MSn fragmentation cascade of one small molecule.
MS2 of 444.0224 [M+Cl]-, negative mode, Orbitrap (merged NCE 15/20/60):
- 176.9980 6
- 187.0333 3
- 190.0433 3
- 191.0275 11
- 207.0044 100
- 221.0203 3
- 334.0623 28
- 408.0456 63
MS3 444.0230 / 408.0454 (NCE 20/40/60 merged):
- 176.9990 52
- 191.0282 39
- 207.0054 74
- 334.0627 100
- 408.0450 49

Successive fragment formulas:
C18H14ClF3N3OS2-, minus ClH gives C18H13F3N3OS2-
What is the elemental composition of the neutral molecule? C18H14F3N3OS2
What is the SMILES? O=C(CSc1ncnc2sc3c(c12)CCC3)Nc1cccc(C(F)(F)F)c1
